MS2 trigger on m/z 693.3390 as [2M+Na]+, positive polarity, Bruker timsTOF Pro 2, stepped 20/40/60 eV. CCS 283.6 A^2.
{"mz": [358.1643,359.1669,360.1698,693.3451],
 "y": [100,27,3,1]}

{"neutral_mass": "335.1746", "formula": "C19H21N5O", "precursor_ion": "C38H42N10NaO2+"}
